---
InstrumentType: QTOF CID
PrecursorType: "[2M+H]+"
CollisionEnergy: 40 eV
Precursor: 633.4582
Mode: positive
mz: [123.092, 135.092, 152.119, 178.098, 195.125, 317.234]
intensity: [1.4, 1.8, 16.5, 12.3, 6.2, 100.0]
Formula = C18H28N4O
Fragments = 317.234 C18H29N4O+; 195.125 C9H15N4O+; 178.098 C9H12N3O+; 152.119 C8H14N3+
Groups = urea, pyrrolidine, pyrazole
Smiles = c1c(C2CCN(C(=O)NCC3(C4CCC4)CCC3)C2)cnn1C
